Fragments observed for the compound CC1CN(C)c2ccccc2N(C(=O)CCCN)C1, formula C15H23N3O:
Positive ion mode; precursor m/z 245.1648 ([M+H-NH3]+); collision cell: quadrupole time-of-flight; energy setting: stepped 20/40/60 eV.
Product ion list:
{"mzs": [92.0490,119.0603,131.0607,132.0679,133.0763,135.0911,145.0771,147.0924,157.0769,159.0940,160.0999,161.0722,173.1081,175.1242,177.1389,203.1191,245.1666], "intensities": [51,69,77,66,186,24,42,230,26,53,29,26,173,294,72,37,999], "label": ["C6H6N+","C7H7N2+","C8H7N2+","C8H8N2+","C8H9N2+","C8H11N2+","C9H9N2+","C9H11N2+","C10H9N2+","C10H11N2+","C10H12N2+","C9H9N2O+","C11H13N2+","C11H15N2+","C11H17N2+","C12H15N2O+","C15H21N2O+"]}
CCS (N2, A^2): 153.5
